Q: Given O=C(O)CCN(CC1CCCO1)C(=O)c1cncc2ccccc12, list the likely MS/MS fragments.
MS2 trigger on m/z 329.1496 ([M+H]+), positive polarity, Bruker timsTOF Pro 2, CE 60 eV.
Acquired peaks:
Strong (>30%) at m/z 128.0501 [C9H6N+].
Medium (5-30%) at m/z 101.0388 156.0453 [C10H6NO+].
Weak (<5%) at m/z 77.0389 [C6H5+].
Ion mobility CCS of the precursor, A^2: 175.9
